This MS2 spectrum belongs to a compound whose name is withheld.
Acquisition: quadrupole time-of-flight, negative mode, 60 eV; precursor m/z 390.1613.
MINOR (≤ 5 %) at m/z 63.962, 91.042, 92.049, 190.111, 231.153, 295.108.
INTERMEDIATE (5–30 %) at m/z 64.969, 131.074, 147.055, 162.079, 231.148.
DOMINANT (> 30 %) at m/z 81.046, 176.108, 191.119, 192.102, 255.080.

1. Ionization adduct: [M-H]-
2. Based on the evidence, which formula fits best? C18H25N5O3S
3. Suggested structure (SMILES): CCN(CC)C(=O)c1ccc(S(=O)(=O)NCc2nnc(C)n2C2CC2)cc1
4. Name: 4-{[(4-cyclopropyl-5-methyl-4H-1,2,4-triazol-3-yl)methyl]sulfamoyl}-N,N-diethylbenzamide
